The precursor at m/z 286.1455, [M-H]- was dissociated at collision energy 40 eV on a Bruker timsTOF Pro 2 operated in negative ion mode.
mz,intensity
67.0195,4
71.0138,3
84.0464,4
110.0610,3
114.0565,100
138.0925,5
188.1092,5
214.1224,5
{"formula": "C17H21NO3", "precursor_ion": "C17H20NO3-", "fragments": "214.1224 C14H16NO-; 188.1092 C12H14NO-; 138.0925 C8H12NO-; 114.0565 C5H8NO2-; 84.0464 C4H6NO-; 67.0195 C4H3O-", "groups": "carboxylic acid, amide, benzene ring", "smiles": "O=C(CC1CC(c2ccccc2)C1)NC1CC(C(=O)O)C1"}
